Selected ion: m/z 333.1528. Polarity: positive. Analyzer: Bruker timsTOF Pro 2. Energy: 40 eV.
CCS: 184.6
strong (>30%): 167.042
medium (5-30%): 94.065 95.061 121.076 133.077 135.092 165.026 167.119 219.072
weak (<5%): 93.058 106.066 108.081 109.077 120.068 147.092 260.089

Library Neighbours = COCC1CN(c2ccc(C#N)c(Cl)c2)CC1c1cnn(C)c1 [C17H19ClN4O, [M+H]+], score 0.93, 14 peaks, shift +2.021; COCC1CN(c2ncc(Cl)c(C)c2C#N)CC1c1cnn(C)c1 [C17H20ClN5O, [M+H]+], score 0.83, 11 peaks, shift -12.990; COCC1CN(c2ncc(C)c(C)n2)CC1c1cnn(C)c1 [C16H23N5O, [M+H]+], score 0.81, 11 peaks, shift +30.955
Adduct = [M+H]+
Candidate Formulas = C14H27F3OS2 (-0.1 ppm), C17H18F2N4O (+2.0 ppm), C14H22F2N4OS (-8.2 ppm); 51 CHNOPSFCl formulas within 10 ppm
Formula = C17H18F2N4O
Fragments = 167.042 C8H5F2N2+, 165.026 C8H3F2N2+, 135.092 C8H11N2+
Smiles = COCC1CN(c2c(F)cc(C#N)cc2F)CC1c1cnn(C)c1
